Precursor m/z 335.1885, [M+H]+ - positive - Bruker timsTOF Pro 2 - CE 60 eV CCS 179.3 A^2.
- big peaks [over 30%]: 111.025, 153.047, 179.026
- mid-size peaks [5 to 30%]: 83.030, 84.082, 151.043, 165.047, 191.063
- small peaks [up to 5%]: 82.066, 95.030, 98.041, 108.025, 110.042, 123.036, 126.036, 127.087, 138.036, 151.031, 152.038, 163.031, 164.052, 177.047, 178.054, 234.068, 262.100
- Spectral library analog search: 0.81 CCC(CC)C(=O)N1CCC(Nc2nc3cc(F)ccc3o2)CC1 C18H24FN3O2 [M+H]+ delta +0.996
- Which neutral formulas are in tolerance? C19H27ClN2O (+0.1 ppm), C17H23FN4O2 (+2.2 ppm), C12H26N6O3S (+7.5 ppm), C12H21F3N8 (-8.7 ppm); 32 CHNOPSFCl formulas within 10 ppm
- Molecular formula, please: C17H23FN4O2
- Label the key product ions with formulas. 191.063 C10H8FN2O+, 165.047 C8H6FN2O+, 163.031 C8H4FN2O+, 153.047 C7H6FN2O+, 84.082 C5H10N+
- Telltale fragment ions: 84.082 = tetrahydropyridinium (piperidine type)
- Which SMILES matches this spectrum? CC(C)(C)NC(=O)N1CCC(Nc2nc3cc(F)ccc3o2)CC1
